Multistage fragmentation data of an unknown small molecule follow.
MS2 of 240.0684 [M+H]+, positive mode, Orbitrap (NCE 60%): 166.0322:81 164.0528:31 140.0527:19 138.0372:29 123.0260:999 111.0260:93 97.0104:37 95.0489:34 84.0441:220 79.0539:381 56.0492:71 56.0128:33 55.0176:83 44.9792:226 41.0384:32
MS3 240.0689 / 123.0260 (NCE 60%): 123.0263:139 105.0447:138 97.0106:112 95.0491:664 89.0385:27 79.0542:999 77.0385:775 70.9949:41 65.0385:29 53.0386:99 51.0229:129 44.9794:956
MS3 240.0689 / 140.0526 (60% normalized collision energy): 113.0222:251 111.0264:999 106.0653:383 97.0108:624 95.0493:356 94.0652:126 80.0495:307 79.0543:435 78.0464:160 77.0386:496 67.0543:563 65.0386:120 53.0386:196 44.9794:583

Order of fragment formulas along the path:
C11H14NO3S+, minus C4H7NO3 gives C7H7S+
C11H14NO3S+, minus C4H4O3 gives C7H10NS+
{"formula": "C11H13NO3S", "smiles": "N1(C(=O)CCC(=O)O)CCc2sccc2C1"}
